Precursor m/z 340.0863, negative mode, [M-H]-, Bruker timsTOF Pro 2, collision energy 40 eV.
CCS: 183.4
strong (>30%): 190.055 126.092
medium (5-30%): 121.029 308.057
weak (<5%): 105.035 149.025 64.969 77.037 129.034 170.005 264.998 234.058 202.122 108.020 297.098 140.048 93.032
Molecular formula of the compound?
C15H19NO6S
2D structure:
COc1ccc(C(=O)O)cc1S(=O)(=O)NC12CC1COC2(C)C
